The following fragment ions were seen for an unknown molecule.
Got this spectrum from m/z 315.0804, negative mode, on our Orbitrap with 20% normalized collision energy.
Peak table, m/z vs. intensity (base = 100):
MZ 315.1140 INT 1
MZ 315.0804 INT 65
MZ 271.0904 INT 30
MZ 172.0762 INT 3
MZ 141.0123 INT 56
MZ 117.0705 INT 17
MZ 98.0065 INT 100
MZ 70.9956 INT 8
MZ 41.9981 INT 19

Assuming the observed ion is [M-H]-, M is 315.0804 + 1.0073 = 316.0877 Da.
Candidates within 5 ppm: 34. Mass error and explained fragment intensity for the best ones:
C11H17ClN6OS +1.2 ppm, 87%
C16H16N2O3S -1.5 ppm, 100%
C8H18ClFN6O2S -2.4 ppm, 100%
C9H22ClN4O2PS -4.1 ppm, 93%
Equal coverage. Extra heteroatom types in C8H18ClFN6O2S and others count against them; C16H16N2O3S stands (-1.5 ppm, RDBE 10).
Annotated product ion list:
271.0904 C15H15N2OS-, loss of carbon dioxide (CO2)
141.0123 C5H5N2OS-, loss of C11H10O2
117.0705 C9H9-, loss of C7H6N2O3S
98.0065 C4H4NS-, loss of C12H11NO3
41.9981 CNO-, loss of C15H15NO2S; cyanate
Substructures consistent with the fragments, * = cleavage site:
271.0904 *C1CN(C(=O)c2scnc2C)CC1c1ccccc1
141.0123 *N(*)C(=O)c1scnc1C
98.0065 *c1scnc1C
The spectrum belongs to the C16H16N2O3S compound Cc1ncsc1C(=O)N1CC(C(=O)O)C(c2ccccc2)C1.
